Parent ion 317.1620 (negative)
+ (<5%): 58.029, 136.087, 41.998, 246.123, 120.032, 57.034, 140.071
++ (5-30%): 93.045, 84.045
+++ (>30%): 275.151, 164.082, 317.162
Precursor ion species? [M-H]-
Molecular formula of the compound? C16H22N4O3
Formula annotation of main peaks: 275.151 C14H19N4O2-, 164.082 C8H10N3O-, 136.087 C7H10N3-, 93.045 C5H5N2-, 84.045 C4H6NO-, 58.029 C2H4NO-
Neutral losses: C2H2O (ketene) to 275.151
Anything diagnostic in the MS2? 41.998 = cyanate
Any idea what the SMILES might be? CC(=O)N1CCCC(C(=O)Nc2cc(C(=O)N(C)C)ccn2)C1
MS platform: Orbitrap ID-X
Energy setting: NCE 20/30/60 merged
